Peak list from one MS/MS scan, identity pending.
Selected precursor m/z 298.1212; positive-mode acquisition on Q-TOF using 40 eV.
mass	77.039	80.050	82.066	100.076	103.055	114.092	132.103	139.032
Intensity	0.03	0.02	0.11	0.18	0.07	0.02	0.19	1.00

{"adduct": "[M+H]+", "formula": "C15H20ClNO3", "smiles": "COC1CC(CO)N(C(=O)Cc2cccc(C)c2Cl)C1"}
